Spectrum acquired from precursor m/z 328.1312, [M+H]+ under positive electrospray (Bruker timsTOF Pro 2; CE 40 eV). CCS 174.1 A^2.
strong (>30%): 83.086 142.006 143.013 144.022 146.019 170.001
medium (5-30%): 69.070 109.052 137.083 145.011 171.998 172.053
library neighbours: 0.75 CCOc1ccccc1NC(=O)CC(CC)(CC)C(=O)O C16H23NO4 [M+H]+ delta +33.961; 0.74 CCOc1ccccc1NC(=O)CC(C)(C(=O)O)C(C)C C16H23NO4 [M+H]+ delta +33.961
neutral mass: 327.1237
formula: C16H22ClNO4
fragments: 170.001 C7H5ClNO2+; 144.022 C6H7ClNO+; 143.013 C9H3O2+; 142.006 C6H5ClNO+; 83.086 C6H11+
smiles: CCOc1c(Cl)cccc1NC(=O)CC(CC)(CC)C(=O)O
